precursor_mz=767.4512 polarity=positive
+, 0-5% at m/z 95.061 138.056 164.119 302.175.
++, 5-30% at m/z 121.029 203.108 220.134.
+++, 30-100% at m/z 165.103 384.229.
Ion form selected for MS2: [2M+H]+
Write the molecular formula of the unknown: C22H29N3O3
Main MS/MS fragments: 384.229 C22H30N3O3+, 165.103 C9H13N2O+, 121.029 C7H5O2+
Functional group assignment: amide, benzene ring, pyrazole
SMILES: Cn1cc(C2OCCCC2NC(=O)c2ccc(OC3CCCCC3)cc2)cn1
MS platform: Bruker timsTOF Pro 2
Which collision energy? stepped 20/40/60 eV
CCS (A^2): 291.3
